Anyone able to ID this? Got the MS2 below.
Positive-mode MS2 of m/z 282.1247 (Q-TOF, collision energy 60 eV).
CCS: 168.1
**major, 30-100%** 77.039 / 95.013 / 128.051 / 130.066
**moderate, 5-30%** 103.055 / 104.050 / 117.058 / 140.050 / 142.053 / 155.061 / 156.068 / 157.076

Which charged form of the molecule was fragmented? [M+H]+
What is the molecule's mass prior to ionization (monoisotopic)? 281.1164
Parent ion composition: C16H16N3O2+
Formula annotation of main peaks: 130.066 C9H8N+; 128.051 C9H6N+; 77.039 C6H5+
What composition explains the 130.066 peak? C9H8N+
What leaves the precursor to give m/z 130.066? C7H8N2O2
What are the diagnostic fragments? 77.039 = phenyl
Assigned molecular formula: C16H15N3O2
Unsaturation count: 11
Functional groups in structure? amide, phenol, benzene ring, imidazole
Candidate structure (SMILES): Cc1cccc2[nH]c(CNC(=O)c3cccc(O)c3)nc12
